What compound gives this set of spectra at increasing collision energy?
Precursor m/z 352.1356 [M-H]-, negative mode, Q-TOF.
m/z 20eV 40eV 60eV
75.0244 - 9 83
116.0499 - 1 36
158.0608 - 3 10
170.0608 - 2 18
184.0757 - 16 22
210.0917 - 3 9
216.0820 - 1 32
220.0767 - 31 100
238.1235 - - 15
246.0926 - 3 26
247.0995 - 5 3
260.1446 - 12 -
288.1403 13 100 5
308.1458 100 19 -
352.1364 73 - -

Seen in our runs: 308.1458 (C20H19FNO-) tops the low-energy scan, 220.0767 (C15H10NO-) tops the high-energy scan.
fragments	308.1458 C20H19FNO-, 260.1446 C19H18N-, 246.0926 C17H12NO-, 220.0767 C15H10NO-, 184.0757 C12H10NO-, 170.0608 C11H8NO-, 116.0499 C8H6N-, 75.0244 C6H3-
formula	C21H20FNO3
name	3-fluoro-4-{3-phenyl-octahydrocyclopenta[b]pyrrole-1-carbonyl}benzoic acid
smiles	C(=O)(c1ccc(C(=O)O)cc1F)N1CC(c2ccccc2)C2CCCC21
